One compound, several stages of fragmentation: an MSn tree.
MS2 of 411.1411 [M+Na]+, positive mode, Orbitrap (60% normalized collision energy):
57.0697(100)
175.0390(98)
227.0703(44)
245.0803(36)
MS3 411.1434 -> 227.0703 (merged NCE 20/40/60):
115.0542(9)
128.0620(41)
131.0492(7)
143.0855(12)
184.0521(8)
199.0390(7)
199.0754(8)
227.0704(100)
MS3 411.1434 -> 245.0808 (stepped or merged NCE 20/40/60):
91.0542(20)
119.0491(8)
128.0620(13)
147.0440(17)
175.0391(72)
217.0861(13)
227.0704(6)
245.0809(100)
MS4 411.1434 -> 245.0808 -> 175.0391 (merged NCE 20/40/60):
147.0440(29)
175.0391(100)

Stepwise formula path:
C21H24NaO7+ -(C7H13NaO4)-> C14H11O3+
C21H24NaO7+ -(C7H11NaO3)-> C14H13O4+ -(C4H6O)-> C10H7O3+
Formula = C21H24O7
Class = Coumarins and derivatives / Pyranocoumarins
Smiles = CCC(C)C(=O)OC1C(OC(C)=O)c2c(ccc3ccc(=O)oc23)OC1(C)C
Name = Visnadine
